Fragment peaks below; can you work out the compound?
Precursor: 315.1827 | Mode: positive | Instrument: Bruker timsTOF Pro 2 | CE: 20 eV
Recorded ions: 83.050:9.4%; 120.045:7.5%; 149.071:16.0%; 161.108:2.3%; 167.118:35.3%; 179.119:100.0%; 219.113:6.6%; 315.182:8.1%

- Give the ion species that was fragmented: [M+H]+
- Give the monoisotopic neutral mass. 314.1743
- Precursor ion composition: C17H23N4O2+
- Key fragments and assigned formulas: 219.113 C12H15N2O2+, 179.119 C10H15N2O+, 167.118 C9H15N2O+, 149.071 C8H9N2O+, 120.045 C7H6NO+, 83.050 C5H7O+
- Annotation, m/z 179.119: C10H15N2O+
- Neutral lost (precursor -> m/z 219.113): C5H8N2
- Determine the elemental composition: C17H22N4O2
- Double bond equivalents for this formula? 9
- Which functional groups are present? amide, pyridine, pyrazole
- Name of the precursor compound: rac-N-{[(2R,3S)-2-(1-ethyl-1H-pyrazol-4-yl)oxolan-3-yl]methyl}-2-methylpyridine-3-carboxamide
- Please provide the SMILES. CCn1cc(C2OCCC2CNC(=O)c2cccnc2C)cn1
